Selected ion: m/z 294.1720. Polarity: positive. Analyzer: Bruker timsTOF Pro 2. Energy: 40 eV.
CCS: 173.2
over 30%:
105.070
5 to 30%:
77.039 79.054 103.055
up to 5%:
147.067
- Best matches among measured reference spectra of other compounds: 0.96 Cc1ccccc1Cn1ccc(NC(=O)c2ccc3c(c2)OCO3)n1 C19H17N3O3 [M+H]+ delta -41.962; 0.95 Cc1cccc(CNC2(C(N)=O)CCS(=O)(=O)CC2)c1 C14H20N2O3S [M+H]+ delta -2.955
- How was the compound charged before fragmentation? [M+H]+
- MolecularFormula: C17H19N5
- Structure, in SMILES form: Cc1ccccc1CN1CCN(c2nccnc2C#N)CC1
